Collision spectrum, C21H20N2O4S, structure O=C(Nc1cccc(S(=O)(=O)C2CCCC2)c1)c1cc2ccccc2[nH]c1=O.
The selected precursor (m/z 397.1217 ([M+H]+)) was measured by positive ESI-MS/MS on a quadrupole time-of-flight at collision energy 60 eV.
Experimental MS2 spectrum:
> 30 %: m/z 116.0502,172.0398
5–30 %: m/z 89.0387,128.0505,144.0445,246.0777
Ion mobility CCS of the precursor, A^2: 193.4
